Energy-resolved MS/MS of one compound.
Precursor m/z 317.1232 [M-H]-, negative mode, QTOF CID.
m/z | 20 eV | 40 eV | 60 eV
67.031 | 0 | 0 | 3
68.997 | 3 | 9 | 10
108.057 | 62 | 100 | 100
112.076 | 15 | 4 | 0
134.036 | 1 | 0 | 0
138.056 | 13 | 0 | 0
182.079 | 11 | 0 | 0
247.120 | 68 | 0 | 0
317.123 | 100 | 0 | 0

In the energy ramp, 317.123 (C13H16F3N4O2-) starts as the base peak and 108.057 (C5H6N3-) ends as it.
{"formula": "C13H17F3N4O2", "smiles": "Cc1nccc(NC(=O)N2CCCC(O)(C(F)(F)F)CC2)n1"}
